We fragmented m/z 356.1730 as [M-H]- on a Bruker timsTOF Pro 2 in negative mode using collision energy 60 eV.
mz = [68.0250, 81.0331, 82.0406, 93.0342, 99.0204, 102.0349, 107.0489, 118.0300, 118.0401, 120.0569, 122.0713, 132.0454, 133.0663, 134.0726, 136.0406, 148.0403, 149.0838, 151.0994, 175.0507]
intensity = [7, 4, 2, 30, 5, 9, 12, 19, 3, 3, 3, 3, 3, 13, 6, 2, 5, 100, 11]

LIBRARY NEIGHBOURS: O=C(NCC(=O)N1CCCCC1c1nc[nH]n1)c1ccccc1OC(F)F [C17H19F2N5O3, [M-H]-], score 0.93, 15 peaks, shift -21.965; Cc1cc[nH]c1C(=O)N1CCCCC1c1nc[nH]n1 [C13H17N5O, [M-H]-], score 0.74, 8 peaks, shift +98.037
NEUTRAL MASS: 357.1801
FORMULA: C18H23N5O3
GROUPS: amide, benzene ring, piperidine
SMILES: CCOc1ccccc1C(=O)NCC(=O)N1CCCCC1c1nc[nH]n1
NAME: 2-ethoxy-N-{2-oxo-2-[2-(1H-1,2,4-triazol-3-yl)piperidin-1-yl]ethyl}benzamide
